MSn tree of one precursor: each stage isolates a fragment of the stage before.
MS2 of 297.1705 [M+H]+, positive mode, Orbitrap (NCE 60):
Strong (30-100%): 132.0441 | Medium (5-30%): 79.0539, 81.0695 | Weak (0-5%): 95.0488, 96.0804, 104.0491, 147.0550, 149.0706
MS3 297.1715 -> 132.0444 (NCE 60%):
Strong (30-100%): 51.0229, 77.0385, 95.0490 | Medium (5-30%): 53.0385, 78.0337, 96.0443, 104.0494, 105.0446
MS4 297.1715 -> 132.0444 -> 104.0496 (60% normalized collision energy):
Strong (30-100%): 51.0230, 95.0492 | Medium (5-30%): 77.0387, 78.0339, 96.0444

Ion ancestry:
C17H21N4O+ -(C9H15N3)-> C8H6NO+ -(CO)-> C7H6N+
Q: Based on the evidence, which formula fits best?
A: C17H20N4O
Q: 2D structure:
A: O=C(Nc1cccc(Cn2ccnc2)c1)N1C2CCC1CC2
